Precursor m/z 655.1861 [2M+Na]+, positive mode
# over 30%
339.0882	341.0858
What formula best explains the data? C14H18ClFN2O3. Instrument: Bruker timsTOF Pro 2. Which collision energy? 20/40/60 eV combined. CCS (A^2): 258.0.
